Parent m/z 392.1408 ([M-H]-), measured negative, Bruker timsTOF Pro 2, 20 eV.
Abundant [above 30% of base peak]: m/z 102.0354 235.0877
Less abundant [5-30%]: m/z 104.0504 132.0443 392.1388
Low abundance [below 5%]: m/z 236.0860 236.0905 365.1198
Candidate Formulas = C25H19N3O2 (+0.9 ppm), C14H27ClF3N3O2S (+4.1 ppm), C19H27ClF3NS (-6.1 ppm), C20H25FNO4P (-6.2 ppm); 119 CHNOPSFCl formulas within 10 ppm
Formula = C25H19N3O2
Fragments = 235.0877 C15H11N2O-
Rdbe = 18
Smiles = O=C(NCC#Cc1ccccc1)c1nn(Cc2ccccc2)c(=O)c2ccccc12
Name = 3-benzyl-4-oxo-N-(3-phenylprop-2-yn-1-yl)-3,4-dihydrophthalazine-1-carboxamide
